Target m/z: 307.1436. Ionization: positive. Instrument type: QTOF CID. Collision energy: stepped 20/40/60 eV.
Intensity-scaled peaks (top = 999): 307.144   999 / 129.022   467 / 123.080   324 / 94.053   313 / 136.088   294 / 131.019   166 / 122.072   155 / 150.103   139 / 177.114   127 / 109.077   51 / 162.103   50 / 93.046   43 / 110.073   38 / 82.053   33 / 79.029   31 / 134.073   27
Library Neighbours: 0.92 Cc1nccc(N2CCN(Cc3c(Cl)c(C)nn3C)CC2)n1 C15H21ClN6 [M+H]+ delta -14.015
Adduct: [M+H]+
Formula: C14H19ClN6
Fragments: 129.022 C5H6ClN2+, 123.080 C6H9N3+, 94.053 C5H6N2+
Rdbe: 8
Groups: tertiary amine, piperazine, pyrazole, pyrimidine, aryl chloride
Smiles: C1CN(c2ccnc(C)n2)CCN1Cc1c(Cl)cnn1C
